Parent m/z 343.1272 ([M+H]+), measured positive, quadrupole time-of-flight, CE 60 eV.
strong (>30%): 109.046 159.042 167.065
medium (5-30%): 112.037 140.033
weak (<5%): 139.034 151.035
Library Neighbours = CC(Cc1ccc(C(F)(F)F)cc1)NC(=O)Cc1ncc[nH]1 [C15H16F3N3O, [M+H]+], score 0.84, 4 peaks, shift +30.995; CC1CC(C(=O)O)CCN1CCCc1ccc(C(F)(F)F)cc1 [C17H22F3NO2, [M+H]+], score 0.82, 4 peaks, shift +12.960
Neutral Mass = 342.1191
Formula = C16H17F3N2O3
Fragments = 167.065 C10H9F2+, 151.035 C9H5F2+, 140.033 C6H6NO3+
Rdbe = 8
Name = 2-(2,5-dioxopyrrolidin-3-yl)-N-{2-[3-(trifluoromethyl)phenyl]propan-2-yl}acetamide
Smiles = N(C(=O)CC1CC(=O)NC1=O)C(C)(C)c1cccc(C(F)(F)F)c1
